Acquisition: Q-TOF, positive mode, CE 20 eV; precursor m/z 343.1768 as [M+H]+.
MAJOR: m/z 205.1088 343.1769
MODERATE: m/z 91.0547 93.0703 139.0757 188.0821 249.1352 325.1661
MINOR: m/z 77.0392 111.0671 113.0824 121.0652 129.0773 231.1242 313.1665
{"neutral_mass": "342.1692", "fragments": "249.1352 C12H17N4O2+, 205.1088 C10H13N4O+, 188.0821 C10H10N3O+, 139.0757 C8H11O2+, 93.0703 C7H9+", "diagnostic_ions": "77.0392 = phenyl", "formula": "C18H22N4O3", "rdbe": "10", "smiles": "C1CC2(CCO1)CC2C(=O)NCc1nc(COc2ccccc2)n[nH]1"}
